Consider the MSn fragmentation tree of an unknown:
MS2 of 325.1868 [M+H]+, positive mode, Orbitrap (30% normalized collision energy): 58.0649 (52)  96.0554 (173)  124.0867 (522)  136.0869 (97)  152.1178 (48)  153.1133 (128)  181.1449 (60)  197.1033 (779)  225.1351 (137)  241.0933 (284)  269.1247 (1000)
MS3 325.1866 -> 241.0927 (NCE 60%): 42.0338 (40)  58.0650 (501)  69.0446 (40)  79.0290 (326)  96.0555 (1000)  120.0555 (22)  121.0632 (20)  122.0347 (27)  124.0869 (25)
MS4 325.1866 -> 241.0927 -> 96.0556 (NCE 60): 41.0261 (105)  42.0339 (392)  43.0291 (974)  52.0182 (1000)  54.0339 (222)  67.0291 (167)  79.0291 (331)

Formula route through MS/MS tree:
C15H25N4O4+ -(C6H12)-> C9H13N4O4+ -(C5H7NO4)-> C4H6N3+
{"formula": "C15H24N4O4", "smiles": "CCOC(=O)n1nc(N)c2c1C(C)(C)N(C(=O)OC(C)(C)C)C2"}
